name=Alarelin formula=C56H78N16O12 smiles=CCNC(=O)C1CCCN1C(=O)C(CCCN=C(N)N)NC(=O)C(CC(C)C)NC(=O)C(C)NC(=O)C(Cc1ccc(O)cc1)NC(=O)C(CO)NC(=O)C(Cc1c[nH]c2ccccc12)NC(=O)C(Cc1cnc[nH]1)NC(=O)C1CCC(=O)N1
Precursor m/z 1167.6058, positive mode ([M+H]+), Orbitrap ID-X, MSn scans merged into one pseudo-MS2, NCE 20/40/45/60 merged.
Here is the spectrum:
-----
add_peak(70.0647, 29) <C4H8N+>
add_peak(84.0441, 39) <C4H6NO+>
add_peak(110.0710, 100) <C5H8N3+>
add_peak(159.0911, 27) <C10H11N2+>
add_peak(176.0818, 36)
add_peak(221.1032, 50) <C10H13N4O2+>
add_peak(249.0981, 78) <C11H13N4O3+>
-----
